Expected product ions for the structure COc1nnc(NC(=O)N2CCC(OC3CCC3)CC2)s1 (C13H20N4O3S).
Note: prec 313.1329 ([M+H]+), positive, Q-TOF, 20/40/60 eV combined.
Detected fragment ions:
mz,intensity,formula
84.0810,51,C5H10N+
125.9756,5,C3N3OS+
128.0707,5,C6H10NO2+
138.1280,12,C9H16N+
156.1387,100,C9H18NO+
158.0024,78,C4H4N3O2S+
159.9981,4,
313.1337,8,C13H21N4O3S+
CCS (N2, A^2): 178.1
